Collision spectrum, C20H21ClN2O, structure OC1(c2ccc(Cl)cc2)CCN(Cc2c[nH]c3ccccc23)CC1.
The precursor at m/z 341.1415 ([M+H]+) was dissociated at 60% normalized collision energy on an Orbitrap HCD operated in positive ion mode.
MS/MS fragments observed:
Intense, >30%: m/z 130.065 [C9H8N+]
Moderate, 5-30%: m/z 56.049 [C3H6N+] / 42.034 [C2H4N+]
Faint, <5%: m/z 125.015 [C7H6Cl+] / 194.074 [C11H13ClN+]
